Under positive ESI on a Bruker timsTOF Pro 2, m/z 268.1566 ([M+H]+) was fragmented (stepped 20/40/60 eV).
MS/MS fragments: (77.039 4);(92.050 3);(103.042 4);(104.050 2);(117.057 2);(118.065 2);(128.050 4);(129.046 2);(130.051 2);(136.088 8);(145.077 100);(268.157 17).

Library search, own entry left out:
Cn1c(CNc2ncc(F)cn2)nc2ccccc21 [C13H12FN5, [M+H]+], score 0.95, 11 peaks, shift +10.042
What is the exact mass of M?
267.1484
Chemical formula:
C15H17N5
Any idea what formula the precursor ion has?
C15H18N5+
Inferred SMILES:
c1ccc2nc(CN(C)c3nccc(C)n3)n(C)c2c1
